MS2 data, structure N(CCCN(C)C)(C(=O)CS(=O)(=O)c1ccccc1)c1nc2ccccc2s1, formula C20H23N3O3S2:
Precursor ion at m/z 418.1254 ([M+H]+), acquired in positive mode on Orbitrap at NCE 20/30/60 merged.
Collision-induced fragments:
BIG PEAKS:
191.0636 [C10H11N2S+], 236.1217 [C12H18N3S+]
MID-SIZE PEAKS:
58.0648 [C3H8N+], 86.0960 [C5H12N+], 158.0597, 163.0320 [C8H7N2S+], 418.1251 [C20H24N3O3S2+]
SMALL PEAKS:
125.0150, 186.0658, 222.0223 [C10H8NO3S+], 265.0199, 305.0957
